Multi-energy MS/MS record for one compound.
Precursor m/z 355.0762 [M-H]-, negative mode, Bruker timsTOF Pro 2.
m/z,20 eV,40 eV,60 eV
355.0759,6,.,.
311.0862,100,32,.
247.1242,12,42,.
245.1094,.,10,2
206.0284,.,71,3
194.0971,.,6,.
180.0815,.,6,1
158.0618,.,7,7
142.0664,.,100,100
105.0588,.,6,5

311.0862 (C17H15N2O2S-) is most intense at low collision energy but is overtaken by 142.0664 (C10H8N-) at high collision energy.
Fragments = 311.0862 C17H15N2O2S-; 206.0284 C10H8NO2S-; 142.0664 C10H8N-
Formula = C18H16N2O4S
Smiles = Cc1ccc(S(=O)(=O)Nc2cccc(CC(=O)O)c2)c2cccnc12
Name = 2-[3-(8-methylquinoline-5-sulfonamido)phenyl]acetic acid
